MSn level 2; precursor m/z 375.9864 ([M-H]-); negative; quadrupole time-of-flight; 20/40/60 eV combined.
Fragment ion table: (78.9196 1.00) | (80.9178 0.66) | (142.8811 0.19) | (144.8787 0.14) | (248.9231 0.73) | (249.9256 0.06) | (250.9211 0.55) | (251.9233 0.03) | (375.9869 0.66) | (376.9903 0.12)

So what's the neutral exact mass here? 376.9933. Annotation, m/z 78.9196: Br-. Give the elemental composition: C13H16BrNO5S. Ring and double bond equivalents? 6. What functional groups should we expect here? carboxylic acid, methoxy, sulfonamide, benzene ring, piperidine, aryl bromide. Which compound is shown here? 1-(2-bromo-5-methoxybenzenesulfonyl)piperidine-2-carboxylic acid. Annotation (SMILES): COc1ccc(Br)c(S(=O)(=O)N2CCCCC2C(=O)O)c1.
